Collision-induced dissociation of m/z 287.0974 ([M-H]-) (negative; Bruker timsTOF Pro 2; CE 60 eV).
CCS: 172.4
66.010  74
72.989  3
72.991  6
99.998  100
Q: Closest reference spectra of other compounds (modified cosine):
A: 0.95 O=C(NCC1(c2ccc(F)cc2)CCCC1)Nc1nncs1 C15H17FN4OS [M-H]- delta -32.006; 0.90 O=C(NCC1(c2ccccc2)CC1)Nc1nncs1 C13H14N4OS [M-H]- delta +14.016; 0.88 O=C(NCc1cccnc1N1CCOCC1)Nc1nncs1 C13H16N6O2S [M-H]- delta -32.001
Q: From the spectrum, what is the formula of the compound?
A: C14H16N4OS
Q: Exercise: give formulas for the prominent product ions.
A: 99.998 C2H2N3S-
Q: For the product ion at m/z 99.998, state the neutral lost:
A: C12H13NO
Q: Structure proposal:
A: O=C(NCC1CCCc2ccccc21)Nc1nncs1
Q: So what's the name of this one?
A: 1-[(1,2,3,4-tetrahydronaphthalen-1-yl)methyl]-3-(1,3,4-thiadiazol-2-yl)urea
